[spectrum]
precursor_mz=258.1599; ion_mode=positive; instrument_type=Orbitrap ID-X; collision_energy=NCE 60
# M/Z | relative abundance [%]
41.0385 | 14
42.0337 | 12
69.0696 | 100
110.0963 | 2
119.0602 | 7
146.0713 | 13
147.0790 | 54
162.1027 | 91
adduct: [M+H]+
formula: C15H19N3O
fragments: 162.1027 C9H12N3+, 147.0790 C8H9N3+, 146.0713 C8H8N3+, 69.0696 C5H9+, 41.0385 C3H5+
smiles: CN(C(=O)C1CCCC1)c1nc2ccccc2n1C
name: N-methyl-N-(1-methyl-1H-1,3-benzodiazol-2-yl)cyclopentanecarboxamide
